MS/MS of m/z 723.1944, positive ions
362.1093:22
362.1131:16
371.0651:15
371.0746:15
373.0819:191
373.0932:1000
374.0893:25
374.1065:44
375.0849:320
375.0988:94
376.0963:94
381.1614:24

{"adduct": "[2M+Na]+", "formula": "C17H19ClN2O4", "instrument": "Bruker timsTOF Pro 2", "collision_energy": "20 eV", "ccs": "253.4"}
